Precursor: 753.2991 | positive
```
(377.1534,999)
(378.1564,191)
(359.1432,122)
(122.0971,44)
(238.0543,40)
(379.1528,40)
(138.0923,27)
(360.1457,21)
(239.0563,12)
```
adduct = [2M+H]+
formula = C19H24N2O4S
precursor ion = C38H49N4O8S2+
fragments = 238.0543 C11H12NO3S+, 122.0971 C8H12N+
name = N-[4-({2-hydroxy-4-azatricyclo[4.2.1.0,3,7]nonan-4-yl}sulfonyl)phenyl]cyclobutanecarboxamide
smiles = O=C(Nc1ccc(S(=O)(=O)N2CC3CC4CC3C2C4O)cc1)C1CCC1
instrument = Bruker timsTOF Pro 2
collision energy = 40 eV
ccs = 269.3
